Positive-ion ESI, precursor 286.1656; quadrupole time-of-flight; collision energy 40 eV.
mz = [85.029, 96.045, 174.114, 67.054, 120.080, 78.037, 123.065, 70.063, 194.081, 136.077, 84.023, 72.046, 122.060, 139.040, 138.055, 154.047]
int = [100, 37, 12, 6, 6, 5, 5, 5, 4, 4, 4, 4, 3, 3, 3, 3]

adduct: [M+H]+
formula: C14H23NO5
smiles: O(CC)C1CC1C(=O)N(CCC(=O)O)C1CCOCC1
